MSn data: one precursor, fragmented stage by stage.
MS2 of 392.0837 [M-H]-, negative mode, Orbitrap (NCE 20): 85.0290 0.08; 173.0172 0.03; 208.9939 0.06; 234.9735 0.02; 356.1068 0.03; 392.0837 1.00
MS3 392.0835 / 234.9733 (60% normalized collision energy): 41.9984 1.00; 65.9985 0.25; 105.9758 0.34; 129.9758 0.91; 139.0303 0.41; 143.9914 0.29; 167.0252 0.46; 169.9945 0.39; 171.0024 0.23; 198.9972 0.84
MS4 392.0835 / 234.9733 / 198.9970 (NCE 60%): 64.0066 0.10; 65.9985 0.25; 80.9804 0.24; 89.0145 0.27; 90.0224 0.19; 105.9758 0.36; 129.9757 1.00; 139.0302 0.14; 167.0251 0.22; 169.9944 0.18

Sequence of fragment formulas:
C18H19ClN3O3S-, minus C8H15NO2 gives C10H4ClN2OS-, minus ClH gives C10H3N2OS-
Elemental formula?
C18H20ClN3O3S
Top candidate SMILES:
CC1CN(C(=O)Nc2cccnc2-c2ccc(Cl)s2)CC2(CCOC2)O1
